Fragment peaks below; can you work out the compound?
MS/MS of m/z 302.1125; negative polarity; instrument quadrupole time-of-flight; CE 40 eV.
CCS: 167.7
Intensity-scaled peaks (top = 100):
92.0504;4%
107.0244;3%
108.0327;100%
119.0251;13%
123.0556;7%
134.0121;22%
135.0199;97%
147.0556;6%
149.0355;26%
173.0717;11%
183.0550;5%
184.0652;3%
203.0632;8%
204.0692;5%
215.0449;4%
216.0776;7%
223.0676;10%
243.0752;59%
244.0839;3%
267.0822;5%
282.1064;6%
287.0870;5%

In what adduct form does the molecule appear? [M-H]-
Assigned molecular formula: C13H16F3N3O2
Proposed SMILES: COc1ccc(NC(=O)N2CCCC(C(F)(F)F)C2)cn1
